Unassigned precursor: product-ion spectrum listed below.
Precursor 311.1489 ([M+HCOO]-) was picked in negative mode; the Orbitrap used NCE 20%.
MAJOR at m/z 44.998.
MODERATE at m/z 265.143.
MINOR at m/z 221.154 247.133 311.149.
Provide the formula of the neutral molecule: C15H22O4. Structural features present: lactone, alcohol. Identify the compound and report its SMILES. O=C1OCC2=C1CC(C)(O)C1CC(C)(C)CC1C2O. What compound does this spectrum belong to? 5,9-dihydroxy-5,7,7-trimethyl-4,5a,6,8,8a,9-hexahydro-1H-azuleno[5,6-c]furan-3-one. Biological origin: Lactarius vellereus, Lactarius piperatus, Russula sardonia, among others.
